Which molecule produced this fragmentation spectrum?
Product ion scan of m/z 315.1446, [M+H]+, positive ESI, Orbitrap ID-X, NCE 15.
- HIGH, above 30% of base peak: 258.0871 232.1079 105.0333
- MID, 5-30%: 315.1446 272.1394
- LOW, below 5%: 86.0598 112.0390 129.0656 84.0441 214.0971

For [M+H]+ the neutral molecule weighs 315.1446 - 1.0073 = 314.1373.
22 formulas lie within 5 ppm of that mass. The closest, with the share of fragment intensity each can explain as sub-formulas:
C11H19ClN8O +0.9 ppm, 99%
C10H19N8O2P +1.5 ppm, 100%
C16H18N4O3 -1.8 ppm, 100%
C9H18N10OS -4.0 ppm, 98%
Fragment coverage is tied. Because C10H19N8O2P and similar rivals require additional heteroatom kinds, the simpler C16H18N4O3 is chosen (-1.8 ppm; RDBE 10).
Consistent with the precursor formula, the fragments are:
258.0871 C13H12N3O3+, loss of C3H7N
232.1079 C12H14N3O2+, loss of C4H5NO
86.0598 C4H8NO+, loss of C12H11N3O2
Assign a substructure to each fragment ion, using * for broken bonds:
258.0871 *C(=O)N1CCOC(c2noc(-c3ccccc3)n2)C1
232.1079 *N1CCOC(c2noc(-c3ccccc3)n2)C1
86.0598 *C(=O)NC1CC1
Correct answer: O=C(NC1CC1)N1CCOC(c2noc(-c3ccccc3)n2)C1 with formula C16H18N4O3
